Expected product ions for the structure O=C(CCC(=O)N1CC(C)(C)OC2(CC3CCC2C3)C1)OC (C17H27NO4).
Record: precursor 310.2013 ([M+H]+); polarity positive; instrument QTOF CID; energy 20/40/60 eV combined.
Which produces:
30-100%: 278.1759 292.1916 310.2023
5-30%: 79.0551 100.0400 107.0862 115.0396 178.1598
